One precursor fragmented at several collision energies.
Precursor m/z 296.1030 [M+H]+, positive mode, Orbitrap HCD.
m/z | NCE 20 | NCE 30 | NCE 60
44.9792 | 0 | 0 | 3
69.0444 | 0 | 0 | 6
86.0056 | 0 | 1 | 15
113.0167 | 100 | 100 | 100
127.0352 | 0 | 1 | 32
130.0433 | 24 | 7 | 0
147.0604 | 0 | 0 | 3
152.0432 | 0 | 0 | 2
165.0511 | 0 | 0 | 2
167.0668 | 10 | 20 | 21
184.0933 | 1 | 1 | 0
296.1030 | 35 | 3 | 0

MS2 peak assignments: 167.0668 C10H9F2+; 130.0433 C4H8N3S+; 127.0352 C7H5F2+; 113.0167 C4H5N2S+. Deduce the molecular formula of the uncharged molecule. C14H15F2N3S. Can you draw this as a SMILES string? NCc1c[nH]c(=S)n1C1CCc2c(F)cc(F)cc2C1. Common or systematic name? Nepicastat.
